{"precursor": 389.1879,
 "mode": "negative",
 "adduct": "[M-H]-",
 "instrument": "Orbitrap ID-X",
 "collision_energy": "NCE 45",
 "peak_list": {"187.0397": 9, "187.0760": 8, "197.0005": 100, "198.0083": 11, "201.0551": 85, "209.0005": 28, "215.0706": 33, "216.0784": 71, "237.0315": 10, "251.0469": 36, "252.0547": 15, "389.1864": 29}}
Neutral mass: 390.1962
Parent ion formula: C23H30ClO3-
What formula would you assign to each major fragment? 252.0547 C13H13ClO3-, 251.0469 C13H12ClO3-, 237.0315 C12H10ClO3-, 216.0784 C13H12O3-, 215.0706 C13H11O3-, 201.0551 C12H9O3-, 198.0083 C9H7ClO3-, 197.0005 C9H6ClO3-
Looking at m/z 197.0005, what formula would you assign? C9H6ClO3-
From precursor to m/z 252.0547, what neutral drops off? C10H17
Formula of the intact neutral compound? C23H31ClO3
Total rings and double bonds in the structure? 8
Superclass/class: Prenol lipids / Sesquiterpenoids
Moieties: aldehyde; phenol; benzene ring; aryl chloride; prenyl
Output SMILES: CC(C)=CCCC(C)=CCCC(C)=CCc1c(O)c(Cl)c(C)c(C=O)c1O
Known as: Ilicicolin A
